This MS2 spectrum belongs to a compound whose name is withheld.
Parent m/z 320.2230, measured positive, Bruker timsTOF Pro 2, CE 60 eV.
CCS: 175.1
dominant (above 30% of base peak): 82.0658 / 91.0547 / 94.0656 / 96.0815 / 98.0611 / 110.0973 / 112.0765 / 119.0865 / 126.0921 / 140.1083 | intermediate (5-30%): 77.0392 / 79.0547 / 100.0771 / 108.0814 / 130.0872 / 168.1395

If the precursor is [M+H]+, then M = 320.2230 - 1.0073 = 319.2157 Da.
At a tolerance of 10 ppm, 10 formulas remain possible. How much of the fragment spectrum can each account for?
C12H29N7OS +0.9 ppm, 74%
C19H29NO3 +3.1 ppm, 100%
C13H30N5O2P +6.3 ppm, 77%
C12H26FN7O2 +7.9 ppm, 77%
Looks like C19H29NO3 is the answer: fragments fit, +3.1 ppm, RDBE 6.
Interpretation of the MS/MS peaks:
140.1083 C8H14NO+, loss of C11H16O2
126.0921 C7H12NO+, loss of C12H18O2
119.0865 C9H11+, loss of C10H19NO3
112.0765 C6H10NO+, loss of C13H20O2
98.0611 C5H8NO+, loss of C14H22O2
96.0815 C6H10N+, loss of C13H20O3
94.0656 C6H8N+, loss of C13H22O3
91.0547 C7H7+, loss of C12H23NO3
82.0658 C5H8N+, loss of C14H22O3
Note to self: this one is Cc1ccc(C)c(OCC(O)CN2CCOC3(CCC3)C2)c1C, C19H29NO3.
